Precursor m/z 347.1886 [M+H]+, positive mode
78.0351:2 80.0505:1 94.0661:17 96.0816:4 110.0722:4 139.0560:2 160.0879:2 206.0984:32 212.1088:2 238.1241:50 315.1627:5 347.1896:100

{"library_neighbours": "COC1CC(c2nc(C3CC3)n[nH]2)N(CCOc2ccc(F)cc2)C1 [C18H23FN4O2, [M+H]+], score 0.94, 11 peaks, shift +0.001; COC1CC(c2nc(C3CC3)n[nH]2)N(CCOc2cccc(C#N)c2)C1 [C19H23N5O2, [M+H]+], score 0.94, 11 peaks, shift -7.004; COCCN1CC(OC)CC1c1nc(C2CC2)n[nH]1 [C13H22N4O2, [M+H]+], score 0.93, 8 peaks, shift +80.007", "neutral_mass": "346.1805", "formula": "C18H23FN4O2", "groups": "methoxy, tertiary amine, benzene ring, pyrrolidine, aryl fluoride", "smiles": "COC1CC(c2nc(C3CC3)n[nH]2)N(CCOc2ccccc2F)C1", "instrument": "Bruker timsTOF Pro 2", "collision_energy": "20/40/60 eV combined", "ccs": "181.0"}
